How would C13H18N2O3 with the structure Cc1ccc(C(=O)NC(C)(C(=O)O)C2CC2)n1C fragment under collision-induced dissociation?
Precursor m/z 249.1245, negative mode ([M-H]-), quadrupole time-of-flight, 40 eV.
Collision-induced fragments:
80.0518/0.03 94.0668/1.00 111.0439/0.05 137.0723/0.07
Ion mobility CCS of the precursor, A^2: 164.4
